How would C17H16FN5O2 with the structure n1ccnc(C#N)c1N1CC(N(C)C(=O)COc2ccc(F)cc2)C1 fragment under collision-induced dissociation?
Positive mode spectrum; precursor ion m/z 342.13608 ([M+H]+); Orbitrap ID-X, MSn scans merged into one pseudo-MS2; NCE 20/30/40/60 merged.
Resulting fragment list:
+++ >30%: 70.06493 [C4H8N+], 98.05970 [C5H8NO+], 159.06639 [C8H7N4+], 342.13583 [C17H17FN5O2+]. ++ 5-30%: 42.03383 [C2H4N+], 52.01814 [C3H2N+], 53.03852 [C4H5+], 105.04450 [C6H5N2+], 111.06753, 132.05534 [C7H6N3+], 147.06629 [C7H7N4+], 231.11171.
